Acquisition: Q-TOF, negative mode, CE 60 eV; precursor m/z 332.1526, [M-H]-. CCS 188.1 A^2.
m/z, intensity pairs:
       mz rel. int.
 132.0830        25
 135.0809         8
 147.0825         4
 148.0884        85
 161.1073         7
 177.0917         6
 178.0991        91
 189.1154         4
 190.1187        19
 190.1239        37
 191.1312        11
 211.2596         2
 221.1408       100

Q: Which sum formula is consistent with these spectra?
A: C16H20FN5O2
Q: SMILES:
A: COCc1n[nH]c(C2CN(C(=O)c3cc(F)c[nH]3)CC2C2CC2)n1
